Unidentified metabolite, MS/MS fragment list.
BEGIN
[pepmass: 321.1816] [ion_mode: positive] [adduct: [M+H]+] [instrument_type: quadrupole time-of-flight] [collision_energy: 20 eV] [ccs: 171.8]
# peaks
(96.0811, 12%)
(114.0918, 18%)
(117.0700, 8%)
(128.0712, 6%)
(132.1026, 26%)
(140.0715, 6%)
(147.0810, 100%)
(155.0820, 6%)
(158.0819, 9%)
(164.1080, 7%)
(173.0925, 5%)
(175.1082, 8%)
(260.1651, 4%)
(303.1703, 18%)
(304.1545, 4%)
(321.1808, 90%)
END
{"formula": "C17H24N2O4", "name": "N-[(3,4-dihydro-1H-2-benzopyran-5-yl)methyl]-4-hydroxy-3-(hydroxymethyl)piperidine-1-carboxamide", "smiles": "O=C(NCc1cccc2c1CCOC2)N1CCC(O)C(CO)C1"}
